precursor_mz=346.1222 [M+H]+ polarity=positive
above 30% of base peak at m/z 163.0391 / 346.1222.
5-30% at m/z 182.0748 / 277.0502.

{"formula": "C17H19N3O3S", "fragments": "182.0748 C8H12N3S+; 163.0391 C9H7O3+", "rdbe": "10", "smiles": "COC(=O)c1ccc(C(=O)N2CCC(c3nnc(C)s3)CC2)cc1", "instrument": "Orbitrap ID-X", "collision_energy": "20% (normalized)"}
